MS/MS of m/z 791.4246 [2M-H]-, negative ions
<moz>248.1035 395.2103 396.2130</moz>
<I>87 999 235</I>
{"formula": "C22H28N4O3", "fragments": "395.2103 C22H27N4O3-, 248.1035 C12H14N3O3-", "smiles": "Cc1nc(N2CCOCC2)[nH]c(=O)c1CCC(=O)N1Cc2ccccc2CC1C", "instrument": "Bruker timsTOF Pro 2", "collision_energy": "20/40/60 eV combined", "ccs": "278.5"}
